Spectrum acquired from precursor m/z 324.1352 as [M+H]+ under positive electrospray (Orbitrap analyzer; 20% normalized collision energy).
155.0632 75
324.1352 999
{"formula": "C13H20F3N3OS", "groups": "alcohol, tertiary amine, piperazine, thiazole, trifluoromethyl", "smiles": "CCc1cnc(N2CCN(CC(C)(O)C(F)(F)F)CC2)s1"}
